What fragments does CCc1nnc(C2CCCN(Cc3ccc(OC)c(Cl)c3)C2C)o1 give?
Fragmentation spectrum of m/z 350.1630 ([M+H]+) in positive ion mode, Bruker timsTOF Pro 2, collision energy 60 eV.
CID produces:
mz	155.026	77.039	105.034	91.055	112.008
rel_int	100	75	48	4	2
Ion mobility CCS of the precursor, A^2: 186.7
